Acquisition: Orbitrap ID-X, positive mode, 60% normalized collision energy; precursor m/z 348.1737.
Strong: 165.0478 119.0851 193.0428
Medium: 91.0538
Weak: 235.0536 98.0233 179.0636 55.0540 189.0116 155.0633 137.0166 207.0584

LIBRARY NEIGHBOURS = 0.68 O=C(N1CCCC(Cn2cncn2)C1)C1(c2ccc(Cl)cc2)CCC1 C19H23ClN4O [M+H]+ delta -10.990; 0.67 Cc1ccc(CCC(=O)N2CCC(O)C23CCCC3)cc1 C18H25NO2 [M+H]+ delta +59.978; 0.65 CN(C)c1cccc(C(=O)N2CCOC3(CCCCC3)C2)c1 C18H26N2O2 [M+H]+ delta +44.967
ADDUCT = [M+H]+
NEUTRAL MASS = 347.1667
CANDIDATE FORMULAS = C15H29ClF3NS (+0.8 ppm), C18H25N3O2S (-0.9 ppm), C9H27FN7O2PS (-1.3 ppm); 26 CHNOPSFCl formulas within 5 ppm
FORMULA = C18H25N3O2S
NAME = N-CYCLOHEPTYL-2-{1-ETHYL-2-OXO-1H,2H,3H-PYRIDO[2,3-B][1,4]THIAZIN-3-YL}ACETAMIDE
SMILES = CCN1C(=O)C(CC(=O)NC2CCCCCC2)Sc2ncccc21
